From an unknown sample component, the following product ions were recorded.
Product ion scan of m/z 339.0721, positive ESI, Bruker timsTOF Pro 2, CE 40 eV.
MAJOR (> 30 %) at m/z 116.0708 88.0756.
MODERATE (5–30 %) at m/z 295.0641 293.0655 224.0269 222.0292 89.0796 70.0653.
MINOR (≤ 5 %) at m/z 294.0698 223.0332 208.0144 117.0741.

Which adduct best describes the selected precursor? [M+H]+. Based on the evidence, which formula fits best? C13H14ClF3N2O3. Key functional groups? carboxylic acid, amide, tertiary amine, benzene ring, trifluoromethyl, aryl chloride. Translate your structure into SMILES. CC(C(=O)O)N(C)CC(=O)Nc1ccc(Cl)c(C(F)(F)F)c1.
